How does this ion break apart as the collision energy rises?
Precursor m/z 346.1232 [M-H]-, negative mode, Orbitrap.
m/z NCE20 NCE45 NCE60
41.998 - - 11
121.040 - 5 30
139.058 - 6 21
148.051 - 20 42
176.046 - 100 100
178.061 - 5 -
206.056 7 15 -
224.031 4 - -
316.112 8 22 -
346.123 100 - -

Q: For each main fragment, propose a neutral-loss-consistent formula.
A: 316.112 C16H18N3O2S-; 148.051 C7H6N3O-; 121.040 C6H5N2O-; 41.998 CNO-
Q: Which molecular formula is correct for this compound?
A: C17H21N3O3S
Q: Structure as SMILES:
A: CS(=O)(=O)C1CCCN(C(=O)c2cnn(-c3ccccc3)c2)CC1
Q: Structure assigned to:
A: 4-methanesulfonyl-1-(1-phenyl-1H-pyrazole-4-carbonyl)azepane
